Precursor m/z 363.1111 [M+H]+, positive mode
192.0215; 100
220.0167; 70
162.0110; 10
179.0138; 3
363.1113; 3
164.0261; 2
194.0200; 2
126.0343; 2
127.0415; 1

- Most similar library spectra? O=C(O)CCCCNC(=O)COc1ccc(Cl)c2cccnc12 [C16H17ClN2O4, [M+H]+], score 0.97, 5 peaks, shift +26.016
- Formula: C18H19ClN2O4
- Peak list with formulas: 220.0167 C11H7ClNO2+, 192.0215 C10H7ClNO+, 162.0110 C9H5ClN+
- Assigned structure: O=C(COc1ccc(Cl)c2cccnc12)NC1CCC(C(=O)O)CC1
- Identified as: 4-{2-[(5-chloroquinolin-8-yl)oxy]acetamido}cyclohexane-1-carboxylic acid
- Instrument: Bruker timsTOF Pro 2
- Energy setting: stepped 20/40/60 eV
- Collision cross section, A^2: 188.6
